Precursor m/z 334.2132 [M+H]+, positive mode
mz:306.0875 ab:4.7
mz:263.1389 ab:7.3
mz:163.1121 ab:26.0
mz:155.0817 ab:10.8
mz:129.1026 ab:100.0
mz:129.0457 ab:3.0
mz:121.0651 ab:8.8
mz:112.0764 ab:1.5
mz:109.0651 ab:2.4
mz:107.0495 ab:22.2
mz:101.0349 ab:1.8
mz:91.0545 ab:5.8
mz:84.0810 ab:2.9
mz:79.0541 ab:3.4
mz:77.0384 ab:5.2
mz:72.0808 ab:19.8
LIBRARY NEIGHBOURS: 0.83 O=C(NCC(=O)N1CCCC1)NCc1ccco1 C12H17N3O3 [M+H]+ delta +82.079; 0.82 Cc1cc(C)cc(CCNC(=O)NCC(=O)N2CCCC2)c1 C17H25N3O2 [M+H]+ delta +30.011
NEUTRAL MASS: 333.2052
CANDIDATE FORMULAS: C18H27N3O3 (+2.0 ppm), C17H32ClNO3 (-3.4 ppm), C12H28N7O2P (+5.1 ppm), C15H28F5NO (-9.5 ppm); 17 CHNOPSFCl formulas within 10 ppm
FORMULA: C18H27N3O3
FRAGMENTS: 263.1389 C14H19N2O3+, 163.1121 C11H15O+, 155.0817 C7H11N2O2+, 129.1026 C6H13N2O+, 121.0651 C8H9O+, 107.0495 C7H7O+, 91.0545 C7H7+, 72.0808 C4H10N+
DIAGNOSTIC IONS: 91.0545 = benzyl/tropylium, 77.0384 = phenyl
NAME: 1-{[2-(2-methylpropoxy)phenyl]methyl}-3-[2-oxo-2-(pyrrolidin-1-yl)ethyl]urea
SMILES: CC(C)COc1ccccc1CNC(=O)NCC(=O)N1CCCC1
INSTRUMENT: Bruker timsTOF Pro 2
COLLISION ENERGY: 20/40/60 eV combined
CCS: 182.7
